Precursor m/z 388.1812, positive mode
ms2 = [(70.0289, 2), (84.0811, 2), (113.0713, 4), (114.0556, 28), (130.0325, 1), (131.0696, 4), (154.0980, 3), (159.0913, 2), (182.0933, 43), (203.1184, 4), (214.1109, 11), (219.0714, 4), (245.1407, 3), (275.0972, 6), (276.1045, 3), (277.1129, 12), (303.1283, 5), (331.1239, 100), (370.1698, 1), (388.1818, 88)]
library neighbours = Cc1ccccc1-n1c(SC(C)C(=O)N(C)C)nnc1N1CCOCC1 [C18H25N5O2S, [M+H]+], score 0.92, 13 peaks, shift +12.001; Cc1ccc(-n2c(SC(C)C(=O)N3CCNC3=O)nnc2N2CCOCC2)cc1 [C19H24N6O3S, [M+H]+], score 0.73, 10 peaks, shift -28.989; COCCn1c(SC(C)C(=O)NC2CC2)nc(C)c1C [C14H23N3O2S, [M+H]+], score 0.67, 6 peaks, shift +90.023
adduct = [M+H]+
neutral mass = 387.1729
formula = C19H25N5O2S
name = N-cyclopropyl-2-{[4-(2-methylphenyl)-5-(morpholin-4-yl)-4H-1,2,4-triazol-3-yl]sulfanyl}propanamide
smiles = c1(N2CCOCC2)nnc(SC(C)C(=O)NC2CC2)n1-c1ccccc1C
instrument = Bruker timsTOF Pro 2
collision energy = stepped 20/40/60 eV
ccs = 197.0
